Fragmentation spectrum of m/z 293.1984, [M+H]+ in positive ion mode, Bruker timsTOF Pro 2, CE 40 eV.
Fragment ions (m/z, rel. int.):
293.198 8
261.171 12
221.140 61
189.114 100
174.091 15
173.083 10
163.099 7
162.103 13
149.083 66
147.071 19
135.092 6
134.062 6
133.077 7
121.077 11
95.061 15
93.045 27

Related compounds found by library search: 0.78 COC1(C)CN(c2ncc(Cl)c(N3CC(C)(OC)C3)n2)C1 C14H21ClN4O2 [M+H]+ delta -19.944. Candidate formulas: C12H25FN4O3 (+0.2 ppm), C13H29N2O3P (-1.6 ppm), C15H24N4O2 (+4.1 ppm), C15H32OS2 (+5.7 ppm), C10H22F2N8 (-8.3 ppm); 12 CHNOPSFCl formulas within 10 ppm. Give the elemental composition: C15H24N4O2. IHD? 6. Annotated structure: COC1(C)CN(c2ncnc(N3CC(C)(OC)C3)c2C)C1.
